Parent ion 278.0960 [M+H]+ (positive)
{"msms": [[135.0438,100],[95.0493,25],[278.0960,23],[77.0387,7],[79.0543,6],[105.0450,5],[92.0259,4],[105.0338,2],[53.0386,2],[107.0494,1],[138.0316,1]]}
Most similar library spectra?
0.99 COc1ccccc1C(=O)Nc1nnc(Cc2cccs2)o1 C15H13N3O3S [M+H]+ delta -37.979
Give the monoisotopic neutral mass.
277.0885
What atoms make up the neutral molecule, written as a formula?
C13H15N3O2S
For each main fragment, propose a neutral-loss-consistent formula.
135.0438 C8H7O2+, 95.0493 C6H7O+, 92.0259 C6H4O+, 79.0543 C6H7+, 77.0387 C6H5+
Which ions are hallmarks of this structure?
135.0438 = methylenedioxybenzyl or methoxybenzoyl, 77.0387 = phenyl
Q: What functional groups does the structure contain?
amide; methoxy; benzene ring
Structural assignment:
c1ccc(C(=O)Nc2nnc(CCC)s2)c(OC)c1
Instrument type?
Orbitrap ID-X
Collision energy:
stepped or merged NCE 20/30/60
